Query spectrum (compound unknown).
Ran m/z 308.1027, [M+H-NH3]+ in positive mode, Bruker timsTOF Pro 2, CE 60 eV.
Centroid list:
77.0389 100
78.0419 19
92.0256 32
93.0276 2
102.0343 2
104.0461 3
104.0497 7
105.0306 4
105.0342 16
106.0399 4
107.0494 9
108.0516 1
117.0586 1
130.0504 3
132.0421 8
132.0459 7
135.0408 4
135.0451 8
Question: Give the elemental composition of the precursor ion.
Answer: C17H14N3O3+
Question: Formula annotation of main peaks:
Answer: 132.0459 C8H6NO+; 107.0494 C7H7O+; 105.0342 C7H5O+; 104.0497 C7H6N+; 77.0389 C6H5+
Question: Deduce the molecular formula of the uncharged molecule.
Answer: C17H16N4O3
Question: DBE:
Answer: 12
Question: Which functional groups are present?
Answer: amide; methoxy; aniline nitrogen; benzene ring
Question: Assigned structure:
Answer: COc1ccc(-c2nc(CNc3ccccc3C(N)=O)no2)cc1
